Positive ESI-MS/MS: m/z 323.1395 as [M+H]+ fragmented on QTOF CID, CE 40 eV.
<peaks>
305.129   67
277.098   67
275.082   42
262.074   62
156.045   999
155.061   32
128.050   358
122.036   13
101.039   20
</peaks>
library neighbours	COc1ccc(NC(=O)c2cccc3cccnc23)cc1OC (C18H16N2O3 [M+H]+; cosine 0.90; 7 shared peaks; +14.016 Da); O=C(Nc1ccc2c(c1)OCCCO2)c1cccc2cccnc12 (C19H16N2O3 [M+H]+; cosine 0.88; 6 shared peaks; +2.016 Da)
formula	C19H18N2O3
precursor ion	C19H19N2O3+
neutral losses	H2O (water) to 305.129, C2H6O (ethanol) to 277.098
smiles	CCOc1ccc(NC(=O)c2cccc3cccnc23)cc1OC
name	N-(4-ethoxy-3-methoxyphenyl)quinoline-8-carboxamide
